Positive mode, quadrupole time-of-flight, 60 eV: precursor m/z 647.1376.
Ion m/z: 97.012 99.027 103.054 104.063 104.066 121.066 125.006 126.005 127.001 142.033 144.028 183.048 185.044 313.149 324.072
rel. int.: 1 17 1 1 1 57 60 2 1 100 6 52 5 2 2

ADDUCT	[2M+H]+
NEUTRAL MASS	323.0650
FORMULA	C15H17NO3S2
SMILES	Cc1ccc(C(=O)NC(C)c2ccc(S(C)(=O)=O)cc2)s1
